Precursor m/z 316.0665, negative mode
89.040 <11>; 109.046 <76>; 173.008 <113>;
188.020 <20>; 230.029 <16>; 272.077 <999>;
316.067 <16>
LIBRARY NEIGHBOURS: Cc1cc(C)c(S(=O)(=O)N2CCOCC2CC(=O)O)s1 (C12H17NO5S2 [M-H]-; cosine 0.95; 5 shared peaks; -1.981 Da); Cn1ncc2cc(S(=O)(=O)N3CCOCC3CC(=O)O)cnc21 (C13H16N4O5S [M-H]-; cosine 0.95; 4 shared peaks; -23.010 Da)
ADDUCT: [M-H]-
FORMULA: C13H16FNO5S
SMILES: Cc1ccc(S(=O)(=O)N2CCOCC2CC(=O)O)cc1F
INSTRUMENT: Bruker timsTOF Pro 2
COLLISION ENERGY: stepped 20/40/60 eV
CCS: 168.5
